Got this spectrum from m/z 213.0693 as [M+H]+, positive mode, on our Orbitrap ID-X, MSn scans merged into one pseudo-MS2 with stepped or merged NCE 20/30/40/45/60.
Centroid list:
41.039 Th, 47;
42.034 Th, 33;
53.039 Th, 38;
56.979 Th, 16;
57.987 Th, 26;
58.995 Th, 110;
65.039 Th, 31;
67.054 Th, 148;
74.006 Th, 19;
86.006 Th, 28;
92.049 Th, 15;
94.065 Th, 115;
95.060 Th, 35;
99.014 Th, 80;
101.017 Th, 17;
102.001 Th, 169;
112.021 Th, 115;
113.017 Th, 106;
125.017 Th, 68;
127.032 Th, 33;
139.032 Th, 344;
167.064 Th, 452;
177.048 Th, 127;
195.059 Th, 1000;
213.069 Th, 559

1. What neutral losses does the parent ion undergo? H2O (water) to 195.059; CH2O2 (formic acid (or H2O + CO)) to 167.064
2. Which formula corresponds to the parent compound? C9H12N2O2S
3. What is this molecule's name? 1-(thiazol-2-yl)piperidine-3-carboxylic acid
4. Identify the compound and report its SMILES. O=C(O)C1CCCN(c2nccs2)C1
